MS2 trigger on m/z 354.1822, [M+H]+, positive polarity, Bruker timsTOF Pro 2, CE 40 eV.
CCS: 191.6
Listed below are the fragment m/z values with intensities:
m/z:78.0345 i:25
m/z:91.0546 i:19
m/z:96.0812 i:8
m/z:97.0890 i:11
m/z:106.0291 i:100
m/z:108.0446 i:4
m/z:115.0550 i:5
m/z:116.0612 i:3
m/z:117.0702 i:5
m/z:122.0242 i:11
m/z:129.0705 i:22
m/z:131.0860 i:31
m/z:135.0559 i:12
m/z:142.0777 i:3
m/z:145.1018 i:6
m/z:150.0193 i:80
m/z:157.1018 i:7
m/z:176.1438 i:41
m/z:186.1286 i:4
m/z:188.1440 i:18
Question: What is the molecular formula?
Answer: C20H23N3O3
Question: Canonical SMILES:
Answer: CN1CCCC(CNC(=O)c2ccc(C(=O)O)nc2)C1c1ccccc1
